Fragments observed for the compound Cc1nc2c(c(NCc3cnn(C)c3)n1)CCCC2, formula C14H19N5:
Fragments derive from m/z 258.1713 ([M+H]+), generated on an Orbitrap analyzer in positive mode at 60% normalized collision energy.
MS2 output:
95.0603|100 [C5H7N2+] 164.1186|18 [C9H14N3+] 54.0338|6 42.0339|4
